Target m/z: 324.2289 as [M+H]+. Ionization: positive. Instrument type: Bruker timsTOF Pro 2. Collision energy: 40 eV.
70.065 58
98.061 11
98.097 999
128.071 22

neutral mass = 323.2209
candidate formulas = C17H29N3O3 (+2.3 ppm), C15H26FN7 (-5.4 ppm), C17H32ClF2N (+7.7 ppm); 15 CHNOPSFCl formulas within 10 ppm
formula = C17H29N3O3
precursor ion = C17H30N3O3+
fragments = 98.097 C6H12N+; 70.065 C4H8N+
smiles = CN1CCCCC1C(=O)NC1CC(N(CC(=O)O)CC2CC2)C1
